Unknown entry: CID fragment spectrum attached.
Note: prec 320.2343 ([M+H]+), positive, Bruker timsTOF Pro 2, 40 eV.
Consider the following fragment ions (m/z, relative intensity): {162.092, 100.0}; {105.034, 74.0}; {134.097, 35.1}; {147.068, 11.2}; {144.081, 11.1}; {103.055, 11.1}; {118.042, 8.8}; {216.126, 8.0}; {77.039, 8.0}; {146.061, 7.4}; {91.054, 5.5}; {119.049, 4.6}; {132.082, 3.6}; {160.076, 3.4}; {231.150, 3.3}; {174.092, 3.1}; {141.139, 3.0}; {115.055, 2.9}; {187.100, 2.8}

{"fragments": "162.092 C10H12NO+, 134.097 C9H12N+, 105.034 C7H5O+", "diagnostic_ions": "105.034 = benzoyl; 91.054 = benzyl/tropylium; 77.039 = phenyl", "formula": "C18H29N3O2", "rdbe": "6", "smiles": "CN(C)Cc1ccc(C(=O)N2CCN(CC(C)(C)O)CC2)cc1"}
